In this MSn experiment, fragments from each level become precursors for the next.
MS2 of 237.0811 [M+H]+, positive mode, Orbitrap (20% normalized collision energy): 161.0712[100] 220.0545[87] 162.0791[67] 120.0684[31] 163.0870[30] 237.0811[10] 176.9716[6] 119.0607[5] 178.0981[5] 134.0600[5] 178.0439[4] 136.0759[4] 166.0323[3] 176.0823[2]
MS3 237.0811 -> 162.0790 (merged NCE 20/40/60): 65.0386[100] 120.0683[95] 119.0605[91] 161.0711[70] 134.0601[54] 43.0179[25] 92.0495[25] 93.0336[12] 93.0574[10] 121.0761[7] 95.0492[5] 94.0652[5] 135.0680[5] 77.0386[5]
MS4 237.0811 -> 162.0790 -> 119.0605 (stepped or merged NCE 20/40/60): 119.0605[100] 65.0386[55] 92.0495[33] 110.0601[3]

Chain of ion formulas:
C10H13N4OS+ -(CH3N2S)-> C9H10N2O+ -(C2H3O)-> C7H7N2+
Assigned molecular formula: C10H12N4OS. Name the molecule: Thiacetazone. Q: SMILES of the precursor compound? CC(=O)Nc1ccc(C=NNC(N)=S)cc1.
